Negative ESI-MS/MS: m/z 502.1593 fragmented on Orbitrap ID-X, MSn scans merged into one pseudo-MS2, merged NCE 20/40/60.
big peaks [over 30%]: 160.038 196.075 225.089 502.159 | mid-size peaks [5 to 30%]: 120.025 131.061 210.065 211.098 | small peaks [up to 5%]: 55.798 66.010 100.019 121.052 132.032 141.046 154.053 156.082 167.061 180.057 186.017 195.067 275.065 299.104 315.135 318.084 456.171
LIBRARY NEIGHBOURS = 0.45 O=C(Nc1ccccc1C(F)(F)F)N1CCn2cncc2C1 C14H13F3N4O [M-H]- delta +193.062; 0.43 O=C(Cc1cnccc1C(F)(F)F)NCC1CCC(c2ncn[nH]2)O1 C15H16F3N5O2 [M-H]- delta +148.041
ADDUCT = [M-H]-
FORMULA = C26H20F3N7O
FRAGMENTS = 225.089 C11H9N6-; 160.038 C7H5F3N-; 131.061 C8H7N2-
CLASS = Anilides
NAME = NVP-BHG712 isomer
SMILES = Cc1ccc(C(=O)Nc2cccc(C(F)(F)F)c2)cc1Nc1nc(-c2cccnc2)nc2nn(C)cc12
